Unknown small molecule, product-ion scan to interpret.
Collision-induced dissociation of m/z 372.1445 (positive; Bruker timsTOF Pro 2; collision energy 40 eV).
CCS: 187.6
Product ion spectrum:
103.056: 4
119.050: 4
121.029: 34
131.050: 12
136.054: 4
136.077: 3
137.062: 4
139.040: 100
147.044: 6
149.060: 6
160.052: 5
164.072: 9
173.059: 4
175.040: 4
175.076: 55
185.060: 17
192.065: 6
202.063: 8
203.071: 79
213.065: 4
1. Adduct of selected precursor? [M+H]+
2. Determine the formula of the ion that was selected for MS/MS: C20H22NO6+
3. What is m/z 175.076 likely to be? C11H11O2+
4. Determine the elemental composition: C20H21NO6
5. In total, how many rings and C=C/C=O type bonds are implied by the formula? 11
6. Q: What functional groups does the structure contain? carboxylic acid, amide, benzene ring, furan
7. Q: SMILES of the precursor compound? Cc1oc(CN(C)C(=O)C2CC2c2ccc3c(c2)OCCO3)cc1C(=O)O
